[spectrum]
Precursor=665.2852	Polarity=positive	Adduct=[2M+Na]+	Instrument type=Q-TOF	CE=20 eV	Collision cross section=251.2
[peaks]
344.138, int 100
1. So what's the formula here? C19H19N3O2
2. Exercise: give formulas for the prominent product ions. 344.138 C19H19N3NaO2+
